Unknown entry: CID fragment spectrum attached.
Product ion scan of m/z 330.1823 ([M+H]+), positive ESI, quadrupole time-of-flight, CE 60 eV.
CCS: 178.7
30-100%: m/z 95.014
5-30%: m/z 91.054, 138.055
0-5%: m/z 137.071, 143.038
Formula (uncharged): C18H23N3O3. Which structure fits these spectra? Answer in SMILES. CC(CCc1ccccc1)NC(=O)NCCNC(=O)c1ccco1. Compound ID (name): N-(2-{[(4-phenylbutan-2-yl)carbamoyl]amino}ethyl)furan-2-carboxamide.
